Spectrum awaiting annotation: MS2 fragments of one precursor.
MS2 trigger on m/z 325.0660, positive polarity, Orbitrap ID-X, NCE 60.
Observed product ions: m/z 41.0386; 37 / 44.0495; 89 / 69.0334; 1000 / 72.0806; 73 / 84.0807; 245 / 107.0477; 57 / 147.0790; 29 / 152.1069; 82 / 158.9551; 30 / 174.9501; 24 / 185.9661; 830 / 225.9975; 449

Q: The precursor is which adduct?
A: [M+H]+
Q: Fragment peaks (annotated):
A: 225.9975 C8H9BrN3+; 185.9661 C5H5BrN3+; 152.1069 C9H14NO+; 107.0477 C5H5N3+; 84.0807 C5H10N+; 72.0806 C4H10N+; 69.0334 C4H5O+; 44.0495 C2H6N+
Q: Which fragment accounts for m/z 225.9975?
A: C8H9BrN3+
Q: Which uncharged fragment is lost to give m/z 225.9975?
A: C5H9NO
Q: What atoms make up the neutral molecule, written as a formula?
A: C13H17BrN4O
Q: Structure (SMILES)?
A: CN(CC1CN(c2ncc(Br)cn2)C1)C(=O)C1CC1
